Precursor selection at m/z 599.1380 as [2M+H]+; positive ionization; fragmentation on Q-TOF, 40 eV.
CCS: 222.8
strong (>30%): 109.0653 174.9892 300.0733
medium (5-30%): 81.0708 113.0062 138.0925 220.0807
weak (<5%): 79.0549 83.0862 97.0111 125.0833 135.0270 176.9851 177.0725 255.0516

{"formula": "C13H17NO3S2", "fragments": "300.0733 C13H18NO3S2+, 174.9892 C6H7O2S2+, 138.0925 C8H12NO+, 109.0653 C7H9O+, 81.0708 C6H9+, 79.0549 C6H7+", "smiles": "CS(=O)(=O)c1ccc(CNC(=O)C2CC2C2CC2)s1"}
